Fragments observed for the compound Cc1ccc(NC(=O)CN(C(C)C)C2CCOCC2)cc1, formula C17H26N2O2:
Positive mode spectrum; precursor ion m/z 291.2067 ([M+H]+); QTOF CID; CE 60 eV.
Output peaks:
{"x": [120.081,108.081,91.055,93.058,70.066,112.113,93.071,77.040,67.055,118.066], "rel_int": [100,41,34,20,11,8,7,4,3,3]}
